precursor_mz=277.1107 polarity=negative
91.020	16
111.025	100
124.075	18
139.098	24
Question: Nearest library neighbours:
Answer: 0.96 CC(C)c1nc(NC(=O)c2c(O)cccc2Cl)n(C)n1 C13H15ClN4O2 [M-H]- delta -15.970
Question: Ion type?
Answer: [M-H]-
Question: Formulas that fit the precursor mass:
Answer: C13H15FN4O2 (+0.3 ppm), C12H22O5S (-2.9 ppm), C12H20ClFN2O2 (-6.3 ppm), C13H18N4OS (-7.8 ppm); 24 CHNOPSFCl formulas within 10 ppm
Question: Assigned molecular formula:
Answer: C13H15FN4O2
Question: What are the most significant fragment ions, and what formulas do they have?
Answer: 139.098 C6H11N4-, 111.025 C6H4FO-
Question: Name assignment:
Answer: 2-fluoro-6-hydroxy-N-[1-methyl-3-(propan-2-yl)-1H-1,2,4-triazol-5-yl]benzamide
Question: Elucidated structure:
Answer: CC(C)c1nc(NC(=O)c2c(O)cccc2F)n(C)n1
Question: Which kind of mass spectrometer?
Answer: Bruker timsTOF Pro 2
Question: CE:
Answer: 40 eV
Question: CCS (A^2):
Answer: 167.0
